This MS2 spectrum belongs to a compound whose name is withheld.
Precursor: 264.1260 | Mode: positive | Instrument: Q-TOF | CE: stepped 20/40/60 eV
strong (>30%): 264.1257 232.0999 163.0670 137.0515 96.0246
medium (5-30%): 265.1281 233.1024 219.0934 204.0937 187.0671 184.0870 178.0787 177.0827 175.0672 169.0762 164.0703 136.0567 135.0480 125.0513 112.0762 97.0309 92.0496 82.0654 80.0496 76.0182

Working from [M+H]+: M = 264.1260 - 1.0073 = 263.1187 Da.
Formula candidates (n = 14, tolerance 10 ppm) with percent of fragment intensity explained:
C11H21NO4S -1.5 ppm, 64%
C12H14FN5O +1.8 ppm, 89%
C9H15F2N5O2 -2.5 ppm, 48%
C7H17N7O2S +8.7 ppm, 60%
Consensus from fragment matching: C12H14FN5O (+1.8 ppm error, RDBE 8).
Fragment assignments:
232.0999 C11H11FN5+, loss of methanol (CH4O)
163.0670 C9H8FN2+, loss of C3H7N3O
137.0515 C7H6FN2+, loss of C5H9N3O
96.0246 C5H3FN+, loss of C7H12N4O
80.0496 C5H6N+, loss of C7H9FN4O
Q: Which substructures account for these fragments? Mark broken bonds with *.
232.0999 *C1CN(c2ncccc2F)CC1c1c[nH]nn1
163.0670 *C1CN(c2ncccc2F)CC1*
137.0515 *CN(C*)c1ncccc1F
96.0246 *c1ncccc1F
The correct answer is 3-fluoro-2-[(3S,4S)-3-methoxy-4-(1H-1,2,3-triazol-4-yl)pyrrolidin-1-yl]pyridine, C12H14FN5O, SMILES COC1CN(c2ncccc2F)CC1c1c[nH]nn1.
